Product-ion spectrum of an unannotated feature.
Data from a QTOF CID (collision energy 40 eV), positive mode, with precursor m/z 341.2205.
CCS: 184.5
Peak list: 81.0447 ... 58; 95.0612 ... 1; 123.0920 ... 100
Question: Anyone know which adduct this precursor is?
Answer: [M+H]+
Question: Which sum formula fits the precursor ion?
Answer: C17H25N8+
Question: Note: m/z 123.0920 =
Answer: C7H11N2+
Question: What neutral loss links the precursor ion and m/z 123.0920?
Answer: C10H14N6
Question: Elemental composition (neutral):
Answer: C17H24N8
Question: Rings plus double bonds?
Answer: 10
Question: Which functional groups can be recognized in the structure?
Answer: tertiary amine; piperazine; pyrazole
Question: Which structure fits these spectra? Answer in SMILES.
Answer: CCCn1cc(CN2CCN(c3cncc4nc(C)nn34)CC2)cn1
Question: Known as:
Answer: 1-{2-methyl-[1,2,4]triazolo[1,5-a]pyrazin-5-yl}-4-[(1-propyl-1H-pyrazol-4-yl)methyl]piperazine
